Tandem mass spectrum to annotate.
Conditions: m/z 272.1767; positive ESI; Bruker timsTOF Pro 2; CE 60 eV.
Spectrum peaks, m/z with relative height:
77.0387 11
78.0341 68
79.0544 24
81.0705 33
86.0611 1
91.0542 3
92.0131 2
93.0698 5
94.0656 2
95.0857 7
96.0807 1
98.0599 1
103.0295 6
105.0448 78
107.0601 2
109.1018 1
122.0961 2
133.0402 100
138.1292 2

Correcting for [M+H]+, the parent compound comes out at 272.1767 - 1.0073 = 271.1694 Da.
9 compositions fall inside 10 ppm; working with C16H21N3O (+3.5 ppm; RDBE 8).
Interpretation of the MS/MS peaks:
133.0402 C7H5N2O+, loss of C9H17N
105.0448 C6H5N2+, loss of C10H17NO
103.0295 C6H3N2+, loss of C10H19NO
95.0857 C7H11+, loss of C9H11N3O
93.0698 C7H9+, loss of C9H13N3O
81.0705 C6H9+, loss of C10H13N3O
79.0544 C6H7+, loss of C10H15N3O
78.0341 C5H4N+, loss of C11H18N2O
77.0387 C6H5+, loss of C10H17N3O
Bond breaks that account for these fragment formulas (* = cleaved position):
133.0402 *C(=O)c1cc(C#N)cn1C
105.0448 *c1cc(C#N)cn1C
103.0295 *c1cc(C#N)cn1C
81.0705 *C1(*)CCCCC1
The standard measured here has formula C16H21N3O and structure Cn1cc(C#N)cc1C(=O)N1CCC2(CCCCC2)C1.
